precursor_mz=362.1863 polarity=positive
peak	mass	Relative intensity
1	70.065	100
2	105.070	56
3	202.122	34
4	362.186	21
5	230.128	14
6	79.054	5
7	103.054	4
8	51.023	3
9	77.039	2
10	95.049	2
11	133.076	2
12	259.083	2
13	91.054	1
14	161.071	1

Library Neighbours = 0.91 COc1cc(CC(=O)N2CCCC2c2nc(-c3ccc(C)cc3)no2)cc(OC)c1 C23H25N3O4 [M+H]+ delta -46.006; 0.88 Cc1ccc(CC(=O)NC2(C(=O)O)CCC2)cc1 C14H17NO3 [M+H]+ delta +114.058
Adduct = [M+H]+
Candidate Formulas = C22H23N3O2 (0.0 ppm), C12H29FN3O6P (+3.4 ppm), C11H25F2N5O6 (+4.8 ppm); 26 CHNOPSFCl formulas within 5 ppm
Formula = C22H23N3O2
Fragments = 230.128 C13H16N3O+; 202.122 C13H16NO+; 105.070 C8H9+; 79.054 C6H7+; 70.065 C4H8N+
Diagnostic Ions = 77.039 = phenyl; 70.065 = pyrrolinium (proline/pyrrolidine immonium)
Smiles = C1CCN(C(=O)C(C)c2ccccc2)C1c1nc(-c2cccc(C)c2)no1
Name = 1-{2-[3-(3-METHYLPHENYL)-1,2,4-OXADIAZOL-5-YL]PYRROLIDIN-1-YL}-2-PHENYLPROPAN-1-ONE
Instrument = Orbitrap ID-X, MSn scans merged into one pseudo-MS2
Collision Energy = NCE 15/20/40/60 merged
